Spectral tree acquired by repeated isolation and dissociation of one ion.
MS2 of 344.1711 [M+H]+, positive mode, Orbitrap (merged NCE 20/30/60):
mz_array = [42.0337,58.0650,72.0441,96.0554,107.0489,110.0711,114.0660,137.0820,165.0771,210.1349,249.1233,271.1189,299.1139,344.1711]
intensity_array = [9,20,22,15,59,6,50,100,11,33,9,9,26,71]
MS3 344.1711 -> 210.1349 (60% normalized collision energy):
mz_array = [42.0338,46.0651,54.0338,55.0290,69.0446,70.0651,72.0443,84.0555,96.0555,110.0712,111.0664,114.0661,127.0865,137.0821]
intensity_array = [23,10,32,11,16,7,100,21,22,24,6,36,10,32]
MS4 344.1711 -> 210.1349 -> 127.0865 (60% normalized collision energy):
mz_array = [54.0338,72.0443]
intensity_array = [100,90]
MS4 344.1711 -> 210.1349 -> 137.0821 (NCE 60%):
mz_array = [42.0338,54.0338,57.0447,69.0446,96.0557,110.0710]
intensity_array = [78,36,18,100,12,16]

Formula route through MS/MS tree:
C17H22N5O3+ -(C8H6O2)-> C9H16N5O+ -(C3H5N3)-> C6H11N2O+
C17H22N5O3+ -(C8H6O2)-> C9H16N5O+ -(C3H7NO)-> C6H9N4+
Elemental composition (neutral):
C17H21N5O3
Please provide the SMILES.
Cc1nnc2n1CC(C(=O)N(C)C)N(C(=O)Cc1cccc(O)c1)C2
